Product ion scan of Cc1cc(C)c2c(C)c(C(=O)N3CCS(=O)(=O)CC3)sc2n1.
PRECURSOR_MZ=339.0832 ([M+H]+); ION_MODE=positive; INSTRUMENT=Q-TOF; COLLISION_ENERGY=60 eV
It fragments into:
176.0534 100
144.0814 28
178.0645 26
115.0550 17
132.0812 16
131.0740 15
191.0761 14
190.0693 14
175.0458 12
143.0731 12
142.0655 11
163.0455 11
161.0299 10
117.0581 9
158.0970 8
CCS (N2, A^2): 181.8
